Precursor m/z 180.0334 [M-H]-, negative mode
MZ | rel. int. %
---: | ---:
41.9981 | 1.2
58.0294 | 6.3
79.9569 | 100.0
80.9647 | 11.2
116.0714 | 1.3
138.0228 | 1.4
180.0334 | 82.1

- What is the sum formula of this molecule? C5H11NO4S
- Fragment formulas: 80.9647 HO3S-; 79.9569 O3S-; 58.0294 C2H4NO-
- Notes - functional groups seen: amide; sulfonic acid
- Proposed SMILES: CC(=O)NCCCS(=O)(=O)O
- Library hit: Acamprosate
- Instrument: Orbitrap ID-X
- Which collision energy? NCE 20/45/60 merged
